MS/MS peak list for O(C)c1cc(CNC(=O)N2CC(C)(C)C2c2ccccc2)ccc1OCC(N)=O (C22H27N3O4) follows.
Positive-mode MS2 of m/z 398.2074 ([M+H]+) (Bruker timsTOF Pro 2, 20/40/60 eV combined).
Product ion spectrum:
peaks = [(135.044, 10, "C8H7O2+"), (137.060, 29, "C8H9O2+"), (177.043, 41), (192.066, 54, "C10H10NO3+"), (194.082, 13, "C10H12NO3+"), (237.087, 100, "C11H13N2O4+"), (266.114, 9, "C12H16N3O4+"), (398.208, 11, "C22H28N3O4+")]
CCS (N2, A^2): 194.4
